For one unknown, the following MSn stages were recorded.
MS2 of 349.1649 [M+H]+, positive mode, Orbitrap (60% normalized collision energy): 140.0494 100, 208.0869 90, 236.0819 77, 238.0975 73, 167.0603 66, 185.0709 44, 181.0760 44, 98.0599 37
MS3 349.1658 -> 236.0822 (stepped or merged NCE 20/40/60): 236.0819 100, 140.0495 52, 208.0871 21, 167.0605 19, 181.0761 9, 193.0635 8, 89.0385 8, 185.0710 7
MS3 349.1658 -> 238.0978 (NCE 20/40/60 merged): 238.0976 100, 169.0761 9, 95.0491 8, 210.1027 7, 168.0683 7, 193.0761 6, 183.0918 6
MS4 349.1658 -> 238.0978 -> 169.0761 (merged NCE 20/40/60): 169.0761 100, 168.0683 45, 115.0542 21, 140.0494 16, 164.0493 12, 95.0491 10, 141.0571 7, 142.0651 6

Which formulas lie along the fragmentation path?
C20H21N4O2+ -(C6H11NO)-> C14H10N3O+
C20H21N4O2+ -(C6H9NO)-> C14H12N3O+
Formula	C20H20N4O2
Smiles	Cc1nn(-c2ccccc2)c2ncc(C(=O)N3CCOCC34CC4)cc12
